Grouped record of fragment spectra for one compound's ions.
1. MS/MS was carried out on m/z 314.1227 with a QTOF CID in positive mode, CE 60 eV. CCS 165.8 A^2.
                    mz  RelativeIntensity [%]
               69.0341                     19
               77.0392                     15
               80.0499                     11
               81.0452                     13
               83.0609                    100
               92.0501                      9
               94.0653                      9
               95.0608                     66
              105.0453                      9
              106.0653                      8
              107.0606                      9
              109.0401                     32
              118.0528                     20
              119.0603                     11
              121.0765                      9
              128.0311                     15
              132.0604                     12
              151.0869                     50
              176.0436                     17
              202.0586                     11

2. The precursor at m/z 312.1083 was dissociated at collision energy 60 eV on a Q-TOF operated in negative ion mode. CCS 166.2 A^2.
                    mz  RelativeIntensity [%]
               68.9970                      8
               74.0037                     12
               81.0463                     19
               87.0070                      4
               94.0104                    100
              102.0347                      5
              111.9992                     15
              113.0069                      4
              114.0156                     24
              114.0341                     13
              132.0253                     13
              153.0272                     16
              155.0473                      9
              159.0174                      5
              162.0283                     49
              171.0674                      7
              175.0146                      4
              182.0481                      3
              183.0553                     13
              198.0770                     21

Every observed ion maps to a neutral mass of 313.1154 from 314.1227 as [M+H]+, 313.1156 from 312.1083 as [M-H]-.
FORMULA	C13H14F3N5O
FRAGMENTS	from the [M-H]- precursor, 198.0770 C10H8N5-, 162.0283 C5H3F3N3-, 153.0272 C7H3F2N2-, 114.0156 C5H2F2N-, 81.0463 C4H5N2-
SMILES	c1cc(C(F)(F)F)nnc1NC1CCOC1c1ccnn1C
NAME	N-[(2S,3S)-2-(1-methyl-1H-pyrazol-5-yl)oxolan-3-yl]-6-(trifluoromethyl)pyridazin-3-amine
